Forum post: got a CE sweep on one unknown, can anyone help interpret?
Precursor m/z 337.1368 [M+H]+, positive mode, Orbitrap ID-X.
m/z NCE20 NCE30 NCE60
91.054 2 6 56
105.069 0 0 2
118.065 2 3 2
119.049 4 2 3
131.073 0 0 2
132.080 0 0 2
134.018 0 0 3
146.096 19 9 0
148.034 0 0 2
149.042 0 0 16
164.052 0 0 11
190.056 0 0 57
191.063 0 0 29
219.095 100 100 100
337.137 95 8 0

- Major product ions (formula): 219.095 C12H15N2S+; 191.063 C10H11N2S+; 190.056 C10H10N2S+; 146.096 C10H12N+; 91.054 C7H7+
- What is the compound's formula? C20H20N2OS
- Compound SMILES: CCN(C(=O)Cc1ccccc1)c1nc(-c2ccc(C)cc2)cs1
